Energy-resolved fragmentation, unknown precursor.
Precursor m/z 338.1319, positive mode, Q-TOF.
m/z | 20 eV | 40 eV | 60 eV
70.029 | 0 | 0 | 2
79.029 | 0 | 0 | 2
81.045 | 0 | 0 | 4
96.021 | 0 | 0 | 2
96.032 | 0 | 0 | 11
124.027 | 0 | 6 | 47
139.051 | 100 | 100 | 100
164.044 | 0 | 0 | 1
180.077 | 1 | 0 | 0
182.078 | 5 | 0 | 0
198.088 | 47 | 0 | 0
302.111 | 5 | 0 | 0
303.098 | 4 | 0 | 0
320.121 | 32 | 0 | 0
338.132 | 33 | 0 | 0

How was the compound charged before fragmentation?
[M+H]+
Annotated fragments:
320.121 C16H16F2N3O2+, 198.088 C8H12N3O3+, 124.027 C5H4N2O2+, 96.032 C4H4N2O+
State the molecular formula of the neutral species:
C16H17F2N3O3
Can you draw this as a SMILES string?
COc1cc(C(=O)N2CC(O)CC2c2cc(F)ccc2F)nn1C
